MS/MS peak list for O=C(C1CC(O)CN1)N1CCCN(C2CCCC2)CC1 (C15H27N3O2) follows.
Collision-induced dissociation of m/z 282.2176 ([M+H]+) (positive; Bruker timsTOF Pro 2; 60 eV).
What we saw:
{"peaks": [[68.050,32],[69.070,3],[84.081,8],[86.061,100],[94.066,7],[101.108,15],[112.077,3],[126.128,3],[153.102,4]]}
